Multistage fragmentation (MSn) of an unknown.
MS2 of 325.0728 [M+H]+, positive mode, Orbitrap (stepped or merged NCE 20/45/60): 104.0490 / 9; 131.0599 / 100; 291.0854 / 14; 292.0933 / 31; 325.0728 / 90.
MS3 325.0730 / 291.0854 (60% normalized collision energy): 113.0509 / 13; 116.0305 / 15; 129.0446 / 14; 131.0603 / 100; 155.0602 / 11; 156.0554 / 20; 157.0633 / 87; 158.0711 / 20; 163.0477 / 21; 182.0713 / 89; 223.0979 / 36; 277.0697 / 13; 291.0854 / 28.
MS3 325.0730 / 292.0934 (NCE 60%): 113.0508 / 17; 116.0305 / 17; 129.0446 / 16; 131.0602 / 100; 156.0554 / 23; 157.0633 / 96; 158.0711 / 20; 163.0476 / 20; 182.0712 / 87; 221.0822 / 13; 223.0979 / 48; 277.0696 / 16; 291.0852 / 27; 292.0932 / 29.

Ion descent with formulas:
C14H12F3N4S+, minus H2S gives C14H10F3N4+
C14H12F3N4S+, minus HS gives C14H11F3N4+
- Give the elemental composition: C14H11F3N4S
- SMILES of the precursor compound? Cc1cc(C(F)(F)F)nc(SCc2nc3ccccc3[nH]2)n1
